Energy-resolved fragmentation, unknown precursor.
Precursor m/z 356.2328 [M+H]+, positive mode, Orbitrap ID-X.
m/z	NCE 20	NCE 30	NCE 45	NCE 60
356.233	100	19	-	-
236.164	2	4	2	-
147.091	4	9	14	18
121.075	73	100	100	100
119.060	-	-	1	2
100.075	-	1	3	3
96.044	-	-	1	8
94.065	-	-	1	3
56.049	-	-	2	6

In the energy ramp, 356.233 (C21H30N3O2+) starts as the base peak and 121.075 (C7H9N2+) ends as it.
FRAGMENTS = 147.091 C9H11N2+; 121.075 C7H9N2+
FORMULA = C21H29N3O2
SMILES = CCCc1ccc(OCC(O)CN2CCN(c3ccccn3)CC2)cc1
